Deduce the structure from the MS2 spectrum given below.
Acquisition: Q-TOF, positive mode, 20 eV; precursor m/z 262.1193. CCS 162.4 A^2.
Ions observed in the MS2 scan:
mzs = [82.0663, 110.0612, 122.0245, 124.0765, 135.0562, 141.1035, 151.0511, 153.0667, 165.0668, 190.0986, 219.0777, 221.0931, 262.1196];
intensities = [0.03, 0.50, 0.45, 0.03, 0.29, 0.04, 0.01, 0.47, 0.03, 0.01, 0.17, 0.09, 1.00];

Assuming [M+H]+, what neutral mass results? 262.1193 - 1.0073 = 261.1120 Da.
With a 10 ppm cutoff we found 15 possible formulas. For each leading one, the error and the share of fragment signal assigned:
C10H16FN3O4 -1.8 ppm, 49%
C13H15N3O3 +2.6 ppm, 98%
C11H20NO4P -3.7 ppm, 25%
C8H16ClN7O +5.9 ppm, 85%
C7H16N7O2P +6.6 ppm, 98%
Rather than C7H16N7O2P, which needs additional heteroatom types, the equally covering C13H15N3O3 is selected (+2.6 ppm, RDBE 8).
Explaining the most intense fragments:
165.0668 C8H9N2O2+, loss of C5H7NO
153.0667 C7H9N2O2+, loss of C6H7NO
141.1035 C7H13N2O+, loss of C6H3NO2
135.0562 C7H7N2O+, loss of C6H9NO2
122.0245 C6H4NO2+, loss of C7H12N2O
110.0612 C6H8NO+, loss of C7H8N2O2
82.0663 C5H8N+, loss of C8H8N2O3
Structural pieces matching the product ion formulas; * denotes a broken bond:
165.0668 *CN(C)C(=O)c1ccc(O)nc1
153.0667 *N(C)C(=O)c1ccc(O)nc1
141.1035 *N(C)Cc1c(C)noc1C
135.0562 *c1ccc(C(=O)N(*)C)cn1
Answer: C13H15N3O3, Cc1noc(C)c1CN(C)C(=O)c1ccc(O)nc1
